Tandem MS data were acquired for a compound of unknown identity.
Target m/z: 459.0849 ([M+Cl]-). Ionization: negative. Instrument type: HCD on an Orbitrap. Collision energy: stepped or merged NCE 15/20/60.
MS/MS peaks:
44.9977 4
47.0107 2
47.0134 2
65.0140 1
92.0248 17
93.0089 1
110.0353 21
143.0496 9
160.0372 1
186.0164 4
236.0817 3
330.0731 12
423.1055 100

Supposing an [M+Cl]- ion, M works out to 459.0849 - 34.9694 = 424.1155 Da.
Only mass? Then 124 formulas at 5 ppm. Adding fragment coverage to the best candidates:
C19H16F4N4O3 -0.8 ppm, 42%
C16H29Cl2F2O4P +1.5 ppm, 68%
C22H15F3N4O2 +1.9 ppm, 99%
With C22H15F3N4O2, the peak at m/z 110.0353 becomes C4H4N3O-; with C16H29Cl2F2O4P it stays unassigned.
Best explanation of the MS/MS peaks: C22H15F3N4O2 (+1.9 ppm, RDBE 16).
Fragments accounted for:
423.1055 C22H14F3N4O2-, loss of hydrogen chloride (ClH)
143.0496 C10H7O-, loss of C12H8ClF3N4O
110.0353 C4H4N3O-, loss of C18H11ClF3NO
92.0248 C4H2N3-, loss of C18H13ClF3NO2
With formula C22H15F3N4O2, the structure that explains the spectrum is c1cc(Oc2ccnc(N)n2)cc2cccc(C(=O)Nc3cccc(C(F)(F)F)c3)c12.
